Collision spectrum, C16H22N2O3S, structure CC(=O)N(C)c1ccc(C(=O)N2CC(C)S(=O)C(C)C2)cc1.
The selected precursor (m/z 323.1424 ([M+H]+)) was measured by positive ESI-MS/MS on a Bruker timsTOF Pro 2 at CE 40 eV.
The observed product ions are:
134.0604 (100)
176.0708 (22)
121.0289 (16)
106.0652 (9)
79.0538 (3)
149.0837 (2)
CCS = 178.6
